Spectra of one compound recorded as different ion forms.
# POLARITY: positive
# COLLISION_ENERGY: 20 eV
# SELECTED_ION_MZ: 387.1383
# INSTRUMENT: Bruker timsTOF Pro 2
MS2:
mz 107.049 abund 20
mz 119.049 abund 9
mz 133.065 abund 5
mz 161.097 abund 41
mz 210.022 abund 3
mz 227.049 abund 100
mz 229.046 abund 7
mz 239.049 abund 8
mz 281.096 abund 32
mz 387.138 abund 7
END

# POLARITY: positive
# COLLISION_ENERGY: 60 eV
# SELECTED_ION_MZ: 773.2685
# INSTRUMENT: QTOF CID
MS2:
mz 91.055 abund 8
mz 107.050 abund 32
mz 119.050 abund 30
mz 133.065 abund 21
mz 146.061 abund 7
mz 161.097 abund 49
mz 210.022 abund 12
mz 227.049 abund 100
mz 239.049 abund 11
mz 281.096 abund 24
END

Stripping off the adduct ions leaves 386.1310 from 387.1383 as [M+H]+; 386.1306 from 773.2685 as [2M+H]+.
FORMULA	C20H22N2O4S
FRAGMENTS	from the [M+H]+ precursor, 239.049 C10H11N2O3S+; 161.097 C11H13O+; 133.065 C9H9O+; 119.049 C8H7O+; 107.049 C7H7O+
SMILES	O=C1NCCc2ccc(S(=O)(=O)NCc3ccccc3OCC3CC3)cc21
